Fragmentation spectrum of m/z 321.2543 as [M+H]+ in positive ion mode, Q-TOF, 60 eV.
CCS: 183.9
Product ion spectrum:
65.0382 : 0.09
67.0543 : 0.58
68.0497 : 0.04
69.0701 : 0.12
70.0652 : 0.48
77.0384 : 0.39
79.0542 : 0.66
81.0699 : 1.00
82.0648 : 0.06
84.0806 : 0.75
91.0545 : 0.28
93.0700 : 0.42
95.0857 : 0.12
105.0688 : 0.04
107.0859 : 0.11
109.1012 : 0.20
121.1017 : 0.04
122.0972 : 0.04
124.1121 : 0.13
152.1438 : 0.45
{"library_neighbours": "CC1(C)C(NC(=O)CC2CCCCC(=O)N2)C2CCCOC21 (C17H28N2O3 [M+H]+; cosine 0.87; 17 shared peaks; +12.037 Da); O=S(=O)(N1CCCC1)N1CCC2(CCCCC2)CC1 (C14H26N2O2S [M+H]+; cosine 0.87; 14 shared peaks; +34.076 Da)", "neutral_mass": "320.2464", "formula": "C19H32N2O2", "rdbe": "5", "smiles": "O=C(NCC1CC2CCC1C2)N1CCC(O)C(C2CCCC2)C1", "name": "rac-(3R,4R)-N-({bicyclo[2.2.1]heptan-2-yl}methyl)-3-cyclopentyl-4-hydroxypiperidine-1-carboxamide"}
